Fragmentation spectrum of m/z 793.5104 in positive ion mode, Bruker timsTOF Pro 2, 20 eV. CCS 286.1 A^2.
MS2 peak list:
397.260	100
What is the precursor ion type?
[2M+H]+
Q: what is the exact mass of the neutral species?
396.2525
Formula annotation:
C23H32N4O2
Top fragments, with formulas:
397.260 C23H33N4O2+
